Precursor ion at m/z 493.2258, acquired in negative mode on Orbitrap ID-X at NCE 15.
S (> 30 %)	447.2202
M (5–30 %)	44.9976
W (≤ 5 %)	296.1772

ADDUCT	[M+HCOO]-
FORMULA	C26H29FN4O2
RDBE	14
SMILES	CC(C)c1nc2c(c(=O)n1CC(=O)NCc1ccc(F)cc1)CCN(Cc1ccccc1)C2
